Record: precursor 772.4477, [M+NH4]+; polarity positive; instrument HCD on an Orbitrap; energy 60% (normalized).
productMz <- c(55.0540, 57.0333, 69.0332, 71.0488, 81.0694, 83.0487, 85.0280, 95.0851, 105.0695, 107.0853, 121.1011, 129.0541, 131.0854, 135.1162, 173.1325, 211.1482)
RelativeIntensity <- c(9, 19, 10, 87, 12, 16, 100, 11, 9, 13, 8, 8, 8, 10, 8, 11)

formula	C39H62O14
fragments	211.1482 C16H19+; 107.0853 C8H11+; 95.0851 C7H11+; 85.0280 C4H5O2+; 83.0487 C5H7O+; 81.0694 C6H9+; 71.0488 C4H7O+; 57.0333 C3H5O+
class	Lipids and lipid-like molecules > Steroids and steroid derivatives
smiles	CC1CCC2(OC1)OC1CC3C4CC(=O)C5CC(OC6OC(CO)C(O)C(O)C6OC6OC(C)C(O)C(O)C6O)CCC5(C)C4CCC3(C)C1(O)C2C
name	25(R)-3
